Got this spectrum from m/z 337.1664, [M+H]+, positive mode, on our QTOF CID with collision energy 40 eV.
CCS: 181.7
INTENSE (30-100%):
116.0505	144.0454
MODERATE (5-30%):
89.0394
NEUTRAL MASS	336.1586
CANDIDATE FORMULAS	C11H22ClFN8O (+0.6 ppm), C10H22FN8O2P (+1.2 ppm), C19H20N4O2 (+1.5 ppm), C11H25ClN8S (-6.0 ppm), C12H17FN10O (+6.1 ppm); 44 CHNOPSFCl formulas within 10 ppm
FORMULA	C19H20N4O2
FRAGMENTS	144.0454 C9H6NO+, 116.0505 C8H6N+, 89.0394 C7H5+
GROUPS	amide; nitrile; benzene ring; pyrrolidine
SMILES	Cc1noc(C23CCCC2CN(C(=O)c2ccc(C#N)cc2C)C3)n1
